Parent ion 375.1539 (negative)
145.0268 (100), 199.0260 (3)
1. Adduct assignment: [M+HCOO]-
2. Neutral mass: 330.1555
3. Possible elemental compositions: C16H21F3N2O2 (+0.6 ppm), C13H28ClFN2O2S (+3.9 ppm), C10H26N4O6S (-4.9 ppm), C10H24ClFN6O3 (-7.7 ppm); 45 CHNOPSFCl formulas within 10 ppm
4. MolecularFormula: C16H21F3N2O2
5. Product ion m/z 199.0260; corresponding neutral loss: C8H18NO3
6. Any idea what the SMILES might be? CC(NC(=O)NCC1CCOCC1)c1ccc(C(F)(F)F)cc1
7. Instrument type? Bruker timsTOF Pro 2
8. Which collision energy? 60 eV
9. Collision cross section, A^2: 201.6
